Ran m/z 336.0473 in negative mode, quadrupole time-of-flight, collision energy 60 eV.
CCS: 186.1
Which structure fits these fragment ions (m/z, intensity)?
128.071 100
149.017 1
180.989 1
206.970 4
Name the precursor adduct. [M-H]-. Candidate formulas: C16H16ClNO3S (+1.9 ppm), C11H10F3N3O6 (+7.1 ppm), C12H12ClN7OS (+9.8 ppm); 98 CHNOPSFCl formulas within 10 ppm. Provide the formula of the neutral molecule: C16H16ClNO3S. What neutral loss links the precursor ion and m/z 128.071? C10H5ClOS. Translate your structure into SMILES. C(=O)(Cc1csc2ccc(Cl)cc12)N1CCC(C(=O)O)CC1. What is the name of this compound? 1-[2-(5-chloro-1-benzothiophen-3-yl)acetyl]piperidine-4-carboxylic acid.
